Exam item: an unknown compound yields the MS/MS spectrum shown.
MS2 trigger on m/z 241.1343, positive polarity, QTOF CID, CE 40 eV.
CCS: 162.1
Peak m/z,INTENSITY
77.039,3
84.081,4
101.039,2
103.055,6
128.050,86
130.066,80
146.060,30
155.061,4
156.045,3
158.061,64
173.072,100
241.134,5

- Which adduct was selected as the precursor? [M+H]+
- Monoisotopic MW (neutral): 240.1263
- Precursor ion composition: C15H17N2O+
- Major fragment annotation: 173.072 C10H9N2O+; 130.066 C9H8N+; 128.050 C9H6N+
- Which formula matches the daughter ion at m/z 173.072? C10H9N2O+
- Interpret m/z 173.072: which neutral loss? C5H8
- Which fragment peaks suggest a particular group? 77.039 = phenyl
- What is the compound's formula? C15H16N2O
- Rings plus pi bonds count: 9
- Substructure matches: amide, benzene ring, pyridine
- SMILES: O=C(NC1CCCC1)c1cnc2ccccc2c1
- Exam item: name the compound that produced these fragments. N-cyclopentylquinoline-3-carboxamide
